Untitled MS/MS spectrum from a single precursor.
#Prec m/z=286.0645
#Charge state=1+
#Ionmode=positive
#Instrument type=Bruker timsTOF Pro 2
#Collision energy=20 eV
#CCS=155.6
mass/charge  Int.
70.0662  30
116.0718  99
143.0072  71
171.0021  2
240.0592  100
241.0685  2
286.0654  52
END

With [M+H]+ as the ion type, we get M = 286.0645 - 1.0073 = 285.0572.
Taking C13H13ClFNO3 from the 40 candidates at 10 ppm (+1.5 ppm error, RDBE 7).
Explaining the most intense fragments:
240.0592 C12H12ClFNO+, loss of formic acid (or H2O + CO) (CH2O2)
143.0072 C7H5ClF+, loss of C6H9NO3
116.0718 C5H10NO2+, loss of C8H4ClFO
70.0662 C4H8N+, loss of C9H6ClFO3; pyrrolinium (proline/pyrrolidine immonium)
Proposed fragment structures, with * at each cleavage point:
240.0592 *C1CCCN1C(=O)Cc1c(F)cccc1Cl
143.0072 *Cc1c(F)cccc1Cl
116.0718 *N1CCCC1C(=O)O
70.0662 *C1CCCN1*
Compound: O=C(O)C1CCCN1C(=O)Cc1c(F)cccc1Cl; Formula: C13H13ClFNO3
